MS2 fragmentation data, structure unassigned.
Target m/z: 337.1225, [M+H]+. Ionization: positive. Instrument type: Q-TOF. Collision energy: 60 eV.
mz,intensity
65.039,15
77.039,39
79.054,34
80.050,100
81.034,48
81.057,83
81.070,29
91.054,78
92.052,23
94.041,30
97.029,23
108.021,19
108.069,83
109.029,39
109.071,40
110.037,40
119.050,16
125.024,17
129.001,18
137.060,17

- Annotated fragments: 137.060 C8H9O2+; 108.069 C6H8N2+; 91.054 C7H7+; 80.050 C5H6N+; 77.039 C6H5+
- Neutral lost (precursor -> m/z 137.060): C8H12N2O2S
- Suggest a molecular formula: C16H20N2O4S
- Suggested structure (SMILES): CCOc1ccc(OCC)c(S(=O)(=O)Nc2cccc(C)n2)c1
